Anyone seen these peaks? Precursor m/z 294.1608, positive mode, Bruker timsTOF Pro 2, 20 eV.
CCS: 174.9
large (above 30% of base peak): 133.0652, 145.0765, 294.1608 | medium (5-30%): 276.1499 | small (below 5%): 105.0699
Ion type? [M+H]+
Which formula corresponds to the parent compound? C18H19N3O
What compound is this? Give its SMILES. Cc1ccc(C)c(C(=O)NCCc2nc3ccccc3[nH]2)c1
Which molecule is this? N-[2-(1H-1,3-benzodiazol-2-yl)ethyl]-2,5-dimethylbenzamide
